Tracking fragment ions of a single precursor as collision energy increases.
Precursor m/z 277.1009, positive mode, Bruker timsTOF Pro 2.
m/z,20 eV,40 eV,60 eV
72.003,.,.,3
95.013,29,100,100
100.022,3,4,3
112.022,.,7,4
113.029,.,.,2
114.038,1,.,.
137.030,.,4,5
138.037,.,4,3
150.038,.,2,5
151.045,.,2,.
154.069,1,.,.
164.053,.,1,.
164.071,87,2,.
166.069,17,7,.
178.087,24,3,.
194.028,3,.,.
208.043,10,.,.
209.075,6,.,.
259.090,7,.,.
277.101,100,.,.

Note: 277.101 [C14H17N2O2S+] is the top peak at low CE, replaced by 95.013 [C5H3O2+] once the energy is high.
Ionized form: [M+H]+
Major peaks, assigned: 178.087 C10H12NO2+; 166.069 C9H12NS+; 164.071 C9H10NO2+; 95.013 C5H3O2+
Neutral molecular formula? C14H16N2O2S
What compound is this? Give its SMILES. Cc1csc(C2CCCCN2C(=O)c2ccco2)n1
